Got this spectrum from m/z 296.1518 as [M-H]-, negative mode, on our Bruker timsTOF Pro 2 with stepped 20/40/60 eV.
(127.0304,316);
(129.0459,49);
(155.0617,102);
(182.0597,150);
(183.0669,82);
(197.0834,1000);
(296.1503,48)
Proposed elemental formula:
C16H19N5O
Report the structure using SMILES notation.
Cc1nnc(-c2cccc(C#N)c2)n1CC(=O)NCC(C)C
